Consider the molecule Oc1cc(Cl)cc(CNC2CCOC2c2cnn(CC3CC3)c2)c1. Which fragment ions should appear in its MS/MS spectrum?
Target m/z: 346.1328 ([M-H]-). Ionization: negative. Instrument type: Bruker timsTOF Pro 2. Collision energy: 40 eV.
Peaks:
91.0174   65 = C6H3O-, 93.0323   92, 118.0292   182 = C7H4NO-, 119.0389   237, 121.0644   199, 227.0965   183, 310.1546   999 = C18H20N3O2-, 346.1287   876
CCS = 202.1
